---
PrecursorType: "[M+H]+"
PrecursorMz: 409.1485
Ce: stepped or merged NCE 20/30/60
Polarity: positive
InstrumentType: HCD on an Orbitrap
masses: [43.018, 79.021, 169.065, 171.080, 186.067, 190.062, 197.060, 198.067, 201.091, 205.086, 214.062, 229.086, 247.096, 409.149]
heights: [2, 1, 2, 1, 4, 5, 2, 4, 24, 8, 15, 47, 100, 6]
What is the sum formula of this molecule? C20H24O9
Compound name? Tinnevellin glucoside
Structure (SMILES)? COc1cc(OC2OC(CO)C(O)C(O)C2O)cc2cc(C)c(C(C)=O)c(O)c12
